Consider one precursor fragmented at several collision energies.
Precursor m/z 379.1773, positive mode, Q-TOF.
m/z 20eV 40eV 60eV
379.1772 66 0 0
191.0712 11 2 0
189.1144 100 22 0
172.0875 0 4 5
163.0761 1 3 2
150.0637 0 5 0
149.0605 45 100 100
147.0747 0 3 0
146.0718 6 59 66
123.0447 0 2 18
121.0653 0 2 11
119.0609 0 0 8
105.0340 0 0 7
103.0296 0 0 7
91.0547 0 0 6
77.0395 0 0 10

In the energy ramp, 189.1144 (C10H13N4+) starts as the base peak and 149.0605 (C9H9O2+) ends as it.
adduct	[M+H]+
fragments	191.0712 C11H11O3+; 189.1144 C10H13N4+; 149.0605 C9H9O2+; 146.0718 C8H8N3+; 123.0447 C7H7O2+; 121.0653 C8H9O+; 77.0395 C6H5+
formula	C21H22N4O3
name	2-{4-[3-(2,3-dihydro-1,4-benzodioxin-6-yl)propanoyl]piperazin-1-yl}pyridine-4-carbonitrile
smiles	N#Cc1ccnc(N2CCN(C(=O)CCc3ccc4c(c3)OCCO4)CC2)c1
